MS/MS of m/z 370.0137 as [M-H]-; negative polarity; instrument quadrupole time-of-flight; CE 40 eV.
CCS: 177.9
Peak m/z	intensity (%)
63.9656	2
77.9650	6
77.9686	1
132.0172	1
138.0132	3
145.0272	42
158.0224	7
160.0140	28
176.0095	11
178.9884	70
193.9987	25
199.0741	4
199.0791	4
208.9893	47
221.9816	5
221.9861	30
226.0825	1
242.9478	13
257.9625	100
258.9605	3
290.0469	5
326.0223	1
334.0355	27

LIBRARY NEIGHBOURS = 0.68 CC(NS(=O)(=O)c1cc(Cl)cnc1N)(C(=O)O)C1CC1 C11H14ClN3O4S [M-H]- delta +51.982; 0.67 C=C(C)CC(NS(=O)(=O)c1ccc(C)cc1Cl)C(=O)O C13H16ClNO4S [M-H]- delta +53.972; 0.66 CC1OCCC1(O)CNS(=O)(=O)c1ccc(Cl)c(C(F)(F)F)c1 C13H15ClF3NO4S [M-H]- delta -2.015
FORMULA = C13H13ClF3NO4S
NAME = 1-[2-chloro-5-(trifluoromethyl)benzenesulfonyl]piperidine-4-carboxylic acid
SMILES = O=C(O)C1CCN(S(=O)(=O)c2cc(C(F)(F)F)ccc2Cl)CC1
